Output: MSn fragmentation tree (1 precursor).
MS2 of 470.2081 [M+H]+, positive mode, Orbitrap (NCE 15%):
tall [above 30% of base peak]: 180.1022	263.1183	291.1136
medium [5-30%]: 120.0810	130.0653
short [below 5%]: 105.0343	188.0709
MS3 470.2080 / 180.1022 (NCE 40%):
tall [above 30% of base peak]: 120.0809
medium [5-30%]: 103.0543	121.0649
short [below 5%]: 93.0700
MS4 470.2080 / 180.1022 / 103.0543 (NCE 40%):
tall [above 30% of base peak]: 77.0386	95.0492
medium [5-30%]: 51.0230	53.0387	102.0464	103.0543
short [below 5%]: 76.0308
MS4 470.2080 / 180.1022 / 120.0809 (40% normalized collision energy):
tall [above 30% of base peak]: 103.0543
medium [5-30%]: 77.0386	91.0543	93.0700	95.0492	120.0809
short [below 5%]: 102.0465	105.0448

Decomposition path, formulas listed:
C28H28N3O4+, minus C18H14N2O2 gives C10H14NO2+, minus C2H7NO2 gives C8H7+
C28H28N3O4+, minus C18H14N2O2 gives C10H14NO2+, minus C2H4O2 gives C8H10N+
Formula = C28H27N3O4
Smiles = COC(=O)C(Cc1ccccc1)NC(=O)C(Cc1c[nH]c2ccccc12)NC(=O)c1ccccc1
